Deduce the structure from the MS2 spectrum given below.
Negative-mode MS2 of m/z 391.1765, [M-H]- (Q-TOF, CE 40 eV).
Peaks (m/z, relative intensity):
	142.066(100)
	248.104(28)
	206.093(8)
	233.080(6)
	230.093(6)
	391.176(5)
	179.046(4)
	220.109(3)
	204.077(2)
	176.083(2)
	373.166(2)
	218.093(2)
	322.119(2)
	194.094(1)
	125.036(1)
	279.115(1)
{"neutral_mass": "392.1848", "fragments": "248.104 C12H14N3O3-, 206.093 C10H12N3O2-, 142.066 C10H8N-", "formula": "C22H24N4O3", "smiles": "Cc1nc(N2CCOCC2)[nH]c(=O)c1CCC(=O)Nc1cccc2ccccc12"}
